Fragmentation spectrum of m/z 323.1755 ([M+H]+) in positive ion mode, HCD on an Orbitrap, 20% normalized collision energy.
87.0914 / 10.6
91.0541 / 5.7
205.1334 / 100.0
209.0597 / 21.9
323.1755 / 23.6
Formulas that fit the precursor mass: C20H22N2O2 (+0.3 ppm), C12H26N4O4S (+2.3 ppm), C18H27O3P (-4.8 ppm); 14 CHNOPSFCl formulas within 5 ppm. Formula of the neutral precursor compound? C20H22N2O2. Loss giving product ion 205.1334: C8H6O. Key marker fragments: 91.0541 = benzyl/tropylium. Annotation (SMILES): C1CN(C(=O)Cc2ccccc2)CCN1C(=O)Cc1ccccc1. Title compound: 1,4-bis(phenylacetyl)piperazine.
